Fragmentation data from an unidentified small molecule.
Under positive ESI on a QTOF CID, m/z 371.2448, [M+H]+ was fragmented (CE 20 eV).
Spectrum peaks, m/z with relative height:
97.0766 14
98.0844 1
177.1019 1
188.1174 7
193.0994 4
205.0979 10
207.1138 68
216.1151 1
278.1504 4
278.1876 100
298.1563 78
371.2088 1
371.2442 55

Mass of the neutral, [M+H]+ basis: 371.2448 - 1.0073 = 370.2375 Da
Candidates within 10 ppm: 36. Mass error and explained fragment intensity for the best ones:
C14H30N10S -0.1 ppm, 99%
C21H30N4O2 +1.7 ppm, 99%
C11H31FN10OS -3.2 ppm, 97%
C14H27FN10O +5.9 ppm, 98%
Candidates C21H30N4O2 and C14H30N10S share identical fragment coverage; final call C21H30N4O2 (+1.7 ppm, RDBE 9).
Going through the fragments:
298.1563 C17H20N3O2+, loss of diethylamine (C4H11N)
278.1876 C15H24N3O2+, loss of C6H7N
207.1138 C11H15N2O2+, loss of C10H16N2
205.0979 C11H13N2O2+, loss of C10H18N2
188.1174 C11H14N3+, loss of C10H17NO2
97.0766 C5H9N2+, loss of C16H22N2O2
Fragment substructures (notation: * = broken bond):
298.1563 *Cc1ccc(C(=O)N2CCN(CCc3ccncc3)CC2)o1
278.1876 *CN1CCN(C(=O)c2ccc(CN(CC)CC)o2)CC1
188.1174 *N1CCN(CCc2ccncc2)CC1
97.0766 *CN1CCN(*)CC1
ID: CCN(CC)Cc1ccc(C(=O)N2CCN(CCc3ccncc3)CC2)o1  FORMULA: C21H30N4O2
